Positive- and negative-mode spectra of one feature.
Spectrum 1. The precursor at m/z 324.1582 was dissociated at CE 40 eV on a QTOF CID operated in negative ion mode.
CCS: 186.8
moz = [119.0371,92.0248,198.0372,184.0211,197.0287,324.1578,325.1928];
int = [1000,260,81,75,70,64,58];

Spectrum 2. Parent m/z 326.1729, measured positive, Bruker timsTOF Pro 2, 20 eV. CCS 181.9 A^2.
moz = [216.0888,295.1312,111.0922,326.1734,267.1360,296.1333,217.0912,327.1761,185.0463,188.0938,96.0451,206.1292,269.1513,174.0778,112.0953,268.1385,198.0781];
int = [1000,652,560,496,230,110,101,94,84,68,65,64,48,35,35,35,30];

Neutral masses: 325.1655 from 324.1582 as [M-H]-, 325.1656 from 326.1729 as [M+H]+.
1. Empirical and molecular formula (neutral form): C16H19N7O
2. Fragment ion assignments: from the [M+H]+ precursor, 295.1312 C15H15N6O+, 267.1360 C14H15N6+, 216.0888 C10H10N5O+, 185.0463 C9H5N4O+, 111.0922 C6H11N2+
3. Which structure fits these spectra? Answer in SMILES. N1(C)C(=O)CC(Nc2cnc(C#N)cn2)C1c1c(C)nn(C)c1C
